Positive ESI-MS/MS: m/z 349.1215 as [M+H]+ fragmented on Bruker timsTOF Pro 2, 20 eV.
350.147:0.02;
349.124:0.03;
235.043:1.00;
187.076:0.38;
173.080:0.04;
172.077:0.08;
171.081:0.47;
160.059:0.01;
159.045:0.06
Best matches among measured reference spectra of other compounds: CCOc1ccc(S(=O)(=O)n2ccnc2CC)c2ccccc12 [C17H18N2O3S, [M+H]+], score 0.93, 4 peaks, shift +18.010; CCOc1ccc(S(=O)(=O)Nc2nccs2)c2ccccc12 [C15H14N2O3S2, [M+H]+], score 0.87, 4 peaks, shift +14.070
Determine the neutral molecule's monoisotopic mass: 348.1144
Formula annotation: C17H20N2O4S
Assigned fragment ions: 235.043 C12H11O3S+, 171.081 C12H11O+
Connectivity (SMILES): CCOc1ccc(S(=O)(=O)NC2CC(=O)N(C)C2)c2ccccc12
